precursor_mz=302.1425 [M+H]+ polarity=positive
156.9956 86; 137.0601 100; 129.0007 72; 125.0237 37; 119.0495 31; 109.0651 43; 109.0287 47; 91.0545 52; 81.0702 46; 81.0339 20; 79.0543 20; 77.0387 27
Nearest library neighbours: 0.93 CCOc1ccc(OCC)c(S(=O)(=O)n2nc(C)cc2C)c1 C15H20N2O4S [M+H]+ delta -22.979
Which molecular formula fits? C14H23NO4S
Precursor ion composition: C14H24NO4S+
Is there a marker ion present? 77.0387 = phenyl
Please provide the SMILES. CCOc1ccc(OCC)c(S(=O)(=O)NCC(C)C)c1
Which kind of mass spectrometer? Bruker timsTOF Pro 2
Collision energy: 40 eV
CCS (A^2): 169.0
